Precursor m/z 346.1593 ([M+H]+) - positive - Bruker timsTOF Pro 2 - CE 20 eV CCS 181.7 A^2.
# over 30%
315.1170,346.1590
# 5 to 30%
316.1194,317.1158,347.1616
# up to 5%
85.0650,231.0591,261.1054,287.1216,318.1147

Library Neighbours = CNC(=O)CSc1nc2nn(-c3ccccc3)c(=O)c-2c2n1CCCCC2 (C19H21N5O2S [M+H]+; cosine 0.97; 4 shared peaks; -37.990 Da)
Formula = C18H23N3O2S
Smiles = CNC(=O)C(C)Sc1ncc(-c2ccccc2)n1CC1CCCO1
